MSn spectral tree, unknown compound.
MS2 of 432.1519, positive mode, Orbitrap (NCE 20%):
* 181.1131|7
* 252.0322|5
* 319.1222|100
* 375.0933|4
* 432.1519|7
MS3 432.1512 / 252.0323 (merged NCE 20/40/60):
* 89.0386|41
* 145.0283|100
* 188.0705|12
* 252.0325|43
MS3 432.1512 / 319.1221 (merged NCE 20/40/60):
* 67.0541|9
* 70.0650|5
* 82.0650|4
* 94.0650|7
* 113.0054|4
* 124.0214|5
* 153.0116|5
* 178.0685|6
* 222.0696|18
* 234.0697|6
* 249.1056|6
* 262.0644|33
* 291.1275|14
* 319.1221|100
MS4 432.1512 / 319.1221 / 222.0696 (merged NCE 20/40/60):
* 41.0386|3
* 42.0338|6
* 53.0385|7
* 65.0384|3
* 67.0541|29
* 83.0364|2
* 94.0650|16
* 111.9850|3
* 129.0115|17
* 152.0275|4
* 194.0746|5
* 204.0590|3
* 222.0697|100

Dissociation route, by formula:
C20H26N5O2S2+, minus C5H7NS gives C15H19N4O2S+, minus C5H7NO gives C10H12N3OS+
- Identify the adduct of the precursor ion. [M+H]+
- Give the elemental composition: C20H25N5O2S2
- Predicted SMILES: O=C(CSc1ccc(N2CCCC(C(=O)NC3CC3)C2)nn1)NCc1cccs1
- Name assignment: N-CYCLOPROPYL-1-{6-[({[(THIOPHEN-2-YL)METHYL]CARBAMOYL}METHYL)SULFANYL]PYRIDAZIN-3-YL}PIPERIDINE-3-CARBOXAMIDE
